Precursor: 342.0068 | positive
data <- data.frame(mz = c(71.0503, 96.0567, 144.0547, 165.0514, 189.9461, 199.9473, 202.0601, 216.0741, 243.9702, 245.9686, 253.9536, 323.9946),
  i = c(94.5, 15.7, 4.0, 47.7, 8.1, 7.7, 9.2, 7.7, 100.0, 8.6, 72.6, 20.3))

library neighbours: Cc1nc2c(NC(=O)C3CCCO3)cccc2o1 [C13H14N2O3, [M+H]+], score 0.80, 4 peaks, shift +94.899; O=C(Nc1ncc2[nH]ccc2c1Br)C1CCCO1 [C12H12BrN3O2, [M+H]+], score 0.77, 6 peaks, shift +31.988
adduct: [M+H]+
formula: C10H11BrF3N3O2
precursor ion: C10H12BrF3N3O2+
fragments: 253.9536 C6H4BrF3N3+, 243.9702 C5H6BrF3N3+, 71.0503 C4H7O+
groups: amide; pyrazole; trifluoromethyl; aryl bromide
smiles: O=C(Nc1nn(CC(F)(F)F)cc1Br)C1CCCO1
instrument: Bruker timsTOF Pro 2
collision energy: 40 eV
ccs: 159.9
